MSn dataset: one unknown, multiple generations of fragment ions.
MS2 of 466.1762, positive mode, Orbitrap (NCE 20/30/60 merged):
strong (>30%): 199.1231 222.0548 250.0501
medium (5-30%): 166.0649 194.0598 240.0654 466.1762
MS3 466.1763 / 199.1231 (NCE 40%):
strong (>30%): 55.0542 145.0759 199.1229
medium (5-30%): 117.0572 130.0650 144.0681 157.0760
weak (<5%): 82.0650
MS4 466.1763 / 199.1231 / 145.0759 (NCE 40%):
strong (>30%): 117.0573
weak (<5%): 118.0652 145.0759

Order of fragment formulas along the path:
C28H24N3O4+, minus C15H9NO4 gives C13H15N2+, minus C4H6 gives C9H9N2+
Adduct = [M+H]+
Formula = C28H23N3O4
Smiles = O=C1Nc2ccccc2C1C1CCN(C(=O)c2cccc(N3C(=O)c4ccccc4C3=O)c2)CC1
